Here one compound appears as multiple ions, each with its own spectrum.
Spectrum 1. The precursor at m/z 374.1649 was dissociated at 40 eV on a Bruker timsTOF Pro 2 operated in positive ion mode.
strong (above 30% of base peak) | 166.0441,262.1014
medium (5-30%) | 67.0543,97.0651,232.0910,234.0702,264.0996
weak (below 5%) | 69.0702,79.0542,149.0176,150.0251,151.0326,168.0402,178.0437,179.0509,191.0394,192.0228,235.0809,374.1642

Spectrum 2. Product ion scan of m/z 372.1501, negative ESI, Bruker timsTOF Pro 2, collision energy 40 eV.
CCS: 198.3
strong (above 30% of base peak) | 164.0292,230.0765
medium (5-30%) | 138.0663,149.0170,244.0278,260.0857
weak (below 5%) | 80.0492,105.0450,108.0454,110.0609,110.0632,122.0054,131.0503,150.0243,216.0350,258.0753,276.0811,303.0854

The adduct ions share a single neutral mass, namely 373.1576 from 374.1649 as [M+H]+, 373.1574 from 372.1501 as [M-H]-.
So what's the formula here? C18H23N5O2S
Assign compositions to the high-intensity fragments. from the [M+H]+ precursor, 262.1014 C13H16N3OS+; 234.0702 C11H12N3OS+; 232.0910 C12H14N3S+; 166.0441 C7H8N3S+; 97.0651 C6H9O+
Output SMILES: Cc1cc2c(NC(c3nc(C(C)C)no3)C3CCOCC3)ncnc2s1
Q: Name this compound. 6-methyl-N-[(oxan-4-yl)[3-(propan-2-yl)-1,2,4-oxadiazol-5-yl]methyl]thieno[2,3-d]pyrimidin-4-amine
